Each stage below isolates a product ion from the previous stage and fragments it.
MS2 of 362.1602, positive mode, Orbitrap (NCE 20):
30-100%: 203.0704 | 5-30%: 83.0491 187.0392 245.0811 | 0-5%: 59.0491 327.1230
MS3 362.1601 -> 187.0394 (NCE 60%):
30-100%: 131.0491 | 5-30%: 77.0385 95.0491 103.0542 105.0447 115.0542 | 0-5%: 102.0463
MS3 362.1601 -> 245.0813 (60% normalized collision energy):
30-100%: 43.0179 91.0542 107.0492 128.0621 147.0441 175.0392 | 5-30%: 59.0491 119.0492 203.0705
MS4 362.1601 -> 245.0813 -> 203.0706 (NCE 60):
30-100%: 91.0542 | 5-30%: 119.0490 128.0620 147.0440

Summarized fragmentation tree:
C19H24NO6+ -(C8H17NO3)-> C11H7O3+
C19H24NO6+ -(C5H11NO2)-> C14H13O4+ -(C2H2O)-> C12H11O3+
1. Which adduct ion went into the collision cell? [M+NH4]+
2. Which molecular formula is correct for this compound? C19H20O6
3. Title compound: Qianhucoumarin A
4. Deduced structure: CC=C(C)C(=O)OC1c2c(ccc3ccc(=O)oc23)OC(C)(C)C1O
5. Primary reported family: Apiaceae
